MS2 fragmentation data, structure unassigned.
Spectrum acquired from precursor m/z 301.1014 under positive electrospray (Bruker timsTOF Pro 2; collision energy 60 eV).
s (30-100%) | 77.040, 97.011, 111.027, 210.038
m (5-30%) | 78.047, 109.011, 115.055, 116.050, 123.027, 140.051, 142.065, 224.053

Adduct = [M+H]+
Formula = C16H16N2O2S
Smiles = O=C(NC(CCO)c1cccs1)c1cccc2cc[nH]c12
Name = N-[3-hydroxy-1-(thiophen-2-yl)propyl]-1H-indole-7-carboxamide
